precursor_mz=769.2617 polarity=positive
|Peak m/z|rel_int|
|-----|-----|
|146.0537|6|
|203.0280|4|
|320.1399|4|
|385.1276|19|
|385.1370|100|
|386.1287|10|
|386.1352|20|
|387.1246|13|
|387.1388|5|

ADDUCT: [2M+H]+
FORMULA: C19H20N4O3S
SMILES: CCNS(=O)(=O)c1cccc(C(=O)Nc2cccc(Cn3ccnc3)c2)c1
INSTRUMENT: Bruker timsTOF Pro 2
COLLISION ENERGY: 40 eV
CCS: 257.1
